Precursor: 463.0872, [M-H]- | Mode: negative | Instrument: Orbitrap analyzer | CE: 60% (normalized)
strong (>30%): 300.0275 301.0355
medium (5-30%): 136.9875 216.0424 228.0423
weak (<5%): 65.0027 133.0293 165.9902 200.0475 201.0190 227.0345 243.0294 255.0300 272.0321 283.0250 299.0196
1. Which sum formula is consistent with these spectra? C21H20O12
2. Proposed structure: O=c1cc(-c2ccc(O)c(O)c2)oc2cc(OC3OC(CO)C(O)C(O)C3O)c(O)c(O)c12
3. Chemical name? 6-Hydroxyluteolin 7-glucoside
4. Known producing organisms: Globularia alypum, Salvia rosmarinus and others
